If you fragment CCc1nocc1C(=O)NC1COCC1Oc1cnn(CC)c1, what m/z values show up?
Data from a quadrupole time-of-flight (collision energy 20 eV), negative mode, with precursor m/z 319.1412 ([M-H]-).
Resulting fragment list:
82.017,0.03 [C3H2N2O-] 108.046,0.92 [C6H6NO-] 111.057,0.89 [C5H7N2O-] 145.065,0.05 152.035,0.46 [C7H6NO3-] 160.088,0.05 [C9H10N3-] 192.078,0.85 [C9H10N3O2-] 193.098,0.02 [C10H13N2O2-] 220.109,1.00 222.087,0.02 [C10H12N3O3-] 264.098,0.46 264.106,0.07 319.140,0.19 [C15H19N4O4-]
